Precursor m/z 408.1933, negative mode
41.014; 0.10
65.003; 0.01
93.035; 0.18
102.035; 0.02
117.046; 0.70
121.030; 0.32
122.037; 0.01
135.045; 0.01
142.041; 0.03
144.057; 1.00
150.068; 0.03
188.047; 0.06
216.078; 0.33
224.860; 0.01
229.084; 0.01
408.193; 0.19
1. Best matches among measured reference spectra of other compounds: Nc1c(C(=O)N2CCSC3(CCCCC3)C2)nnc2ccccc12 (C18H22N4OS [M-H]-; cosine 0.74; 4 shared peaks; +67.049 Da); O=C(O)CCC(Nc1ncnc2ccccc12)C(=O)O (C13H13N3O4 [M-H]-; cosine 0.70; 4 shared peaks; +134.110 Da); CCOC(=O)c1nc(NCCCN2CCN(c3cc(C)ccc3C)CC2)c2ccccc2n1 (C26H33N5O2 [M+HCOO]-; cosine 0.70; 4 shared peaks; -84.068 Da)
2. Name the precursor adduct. [M-H]-
3. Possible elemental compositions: C13H31ClF3N7S (+0.9 ppm), C23H27N3O4 (+1.0 ppm), C26H26F3N (-2.8 ppm), C14H32N7O3PS (-4.7 ppm); 45 CHNOPSFCl formulas within 5 ppm
4. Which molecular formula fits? C23H27N3O4
5. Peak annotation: 216.078 C11H10N3O2-, 188.047 C9H6N3O2-, 144.057 C8H6N3-, 142.041 C8H4N3-
6. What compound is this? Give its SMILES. CCOC(=O)c1nc(NCCc2ccc(OCC)c(OCC)c2)c2ccccc2n1
7. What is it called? ethyl 4-{[2-(3,4-diethoxyphenyl)ethyl]amino}quinazoline-2-carboxylate
8. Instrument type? Orbitrap ID-X, MSn scans merged into one pseudo-MS2
9. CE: NCE 20/40/45/60 merged
